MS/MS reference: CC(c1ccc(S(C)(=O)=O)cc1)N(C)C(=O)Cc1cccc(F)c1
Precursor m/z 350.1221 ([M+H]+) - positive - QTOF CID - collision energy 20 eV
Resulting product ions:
<5%: 109.0452
5-30%: 121.0651, 350.1227
>30%: 168.0825, 183.0478
